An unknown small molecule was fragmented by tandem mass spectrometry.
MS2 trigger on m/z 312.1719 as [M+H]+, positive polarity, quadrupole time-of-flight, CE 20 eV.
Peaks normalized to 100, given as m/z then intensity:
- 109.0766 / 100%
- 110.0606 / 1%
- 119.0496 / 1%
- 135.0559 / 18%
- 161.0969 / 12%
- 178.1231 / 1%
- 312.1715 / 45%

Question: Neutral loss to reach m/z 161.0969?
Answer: C7H9N3O
Question: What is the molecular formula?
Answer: C18H21N3O2
Question: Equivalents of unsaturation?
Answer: 10
Question: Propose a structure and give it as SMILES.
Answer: Cc1cnccc1NC(=O)NCc1ccccc1OC1CCC1
